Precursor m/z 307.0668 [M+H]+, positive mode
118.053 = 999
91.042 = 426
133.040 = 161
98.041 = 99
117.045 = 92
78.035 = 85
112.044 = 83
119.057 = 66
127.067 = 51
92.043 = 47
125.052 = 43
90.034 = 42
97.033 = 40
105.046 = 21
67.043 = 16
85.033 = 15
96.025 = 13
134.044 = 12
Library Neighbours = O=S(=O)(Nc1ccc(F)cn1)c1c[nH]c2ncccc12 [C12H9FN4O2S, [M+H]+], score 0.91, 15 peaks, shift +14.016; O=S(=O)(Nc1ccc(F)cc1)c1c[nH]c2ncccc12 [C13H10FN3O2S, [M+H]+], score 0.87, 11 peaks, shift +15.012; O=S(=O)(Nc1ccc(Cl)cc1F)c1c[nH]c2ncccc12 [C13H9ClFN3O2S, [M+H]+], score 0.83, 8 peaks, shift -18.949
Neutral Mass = 306.0587
Candidate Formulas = C12H10N4O6 (-1.7 ppm), C13H11FN4O2S (+2.8 ppm), C15H9F3N2O2 (-6.8 ppm), C10H17F3O3S2 (+7.8 ppm), C7H16ClFN4O4S (+9.9 ppm); 74 CHNOPSFCl formulas within 10 ppm
Formula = C13H11FN4O2S
Fragments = 127.067 C6H8FN2+, 125.052 C6H6FN2+, 118.053 C7H6N2+, 98.041 C5H5FN+
Rdbe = 10
Smiles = CN(c1ncccc1F)S(=O)(=O)c1c[nH]c2ncccc12
Name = N-(3-fluoropyridin-2-yl)-N-methyl-1H-pyrrolo[2,3-b]pyridine-3-sulfonamide
Instrument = Bruker timsTOF Pro 2
Collision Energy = 60 eV
Ccs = 167.3
